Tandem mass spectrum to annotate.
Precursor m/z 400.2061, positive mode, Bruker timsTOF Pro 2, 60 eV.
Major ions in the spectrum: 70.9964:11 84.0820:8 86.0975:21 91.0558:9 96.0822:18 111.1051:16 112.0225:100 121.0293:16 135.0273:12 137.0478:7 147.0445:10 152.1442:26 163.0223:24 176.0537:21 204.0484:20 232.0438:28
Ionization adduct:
[M+H]+
Monoisotopic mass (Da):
399.1980
What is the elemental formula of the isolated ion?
C22H30N3O2S+
Annotated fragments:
232.0438 C12H10NO2S+, 176.0537 C10H10NS+, 152.1442 C10H18N+, 112.0225 C5H6NS+, 86.0975 C5H12N+
Determine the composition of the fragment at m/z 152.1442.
C10H18N+
What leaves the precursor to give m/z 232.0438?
C10H20N2
Diagnostic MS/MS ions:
84.0820 = tetrahydropyridinium (piperidine type)
Suggest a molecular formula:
C22H29N3O2S
Calculate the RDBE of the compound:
10
Anyone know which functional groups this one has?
amide, tertiary amine, benzene ring, piperidine, thiazole
Annotated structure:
Cc1nc(COc2cccc(C(=O)NC3CCC(N4CCCCC4)C3)c2)cs1
